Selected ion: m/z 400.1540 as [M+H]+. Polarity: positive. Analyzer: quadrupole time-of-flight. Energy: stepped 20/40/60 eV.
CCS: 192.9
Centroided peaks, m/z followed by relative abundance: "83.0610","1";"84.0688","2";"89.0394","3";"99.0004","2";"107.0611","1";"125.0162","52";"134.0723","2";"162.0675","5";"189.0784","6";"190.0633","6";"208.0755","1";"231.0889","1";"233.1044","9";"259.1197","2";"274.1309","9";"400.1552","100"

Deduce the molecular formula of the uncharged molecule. C20H22ClN5O2. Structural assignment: c1(CN2CCN(C(=O)c3cc(C)nc4c3c(=O)[nH]n4C)CC2)ccccc1Cl.
